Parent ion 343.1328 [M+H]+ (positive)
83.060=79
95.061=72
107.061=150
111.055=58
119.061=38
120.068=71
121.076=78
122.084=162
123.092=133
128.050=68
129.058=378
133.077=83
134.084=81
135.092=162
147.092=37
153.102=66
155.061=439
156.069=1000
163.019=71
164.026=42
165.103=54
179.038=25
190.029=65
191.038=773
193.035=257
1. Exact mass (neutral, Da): 342.1247
2. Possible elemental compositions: C11H18F4N6S (+1.6 ppm), C12H23FN2O6S (-1.6 ppm), C18H19ClN4O (+2.3 ppm), C18H21F3OS (-2.9 ppm), C12H21ClF2N4O3 (-4.4 ppm); 72 CHNOPSFCl formulas within 10 ppm
3. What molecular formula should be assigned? C18H19ClN4O
4. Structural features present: benzene ring; pyridine; imidazole; aryl chloride
5. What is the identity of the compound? 6-chloro-N-{[(2R,3S)-2-(1-methyl-1H-imidazol-2-yl)oxolan-3-yl]methyl}quinolin-4-amine
6. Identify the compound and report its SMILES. Cn1ccnc1C1OCCC1CNc1ccnc2ccc(Cl)cc12
7. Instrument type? Bruker timsTOF Pro 2
8. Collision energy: 60 eV
9. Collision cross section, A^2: 177.4
